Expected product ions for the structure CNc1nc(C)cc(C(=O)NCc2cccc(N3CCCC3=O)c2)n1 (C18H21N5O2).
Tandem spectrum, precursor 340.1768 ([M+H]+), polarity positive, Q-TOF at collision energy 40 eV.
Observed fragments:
1) 91.0549:5 <C7H7+>
2) 118.0659:7 <C8H8N+>
3) 119.0730:4 <C8H9N+>
4) 129.0704:4 <C10H9+>
5) 130.0657:5 <C9H8N+>
6) 131.0730:4 <C9H9N+>
7) 132.0810:4 <C9H10N+>
8) 146.0969:30 <C10H12N+>
9) 174.0920:100 <C11H12NO+>
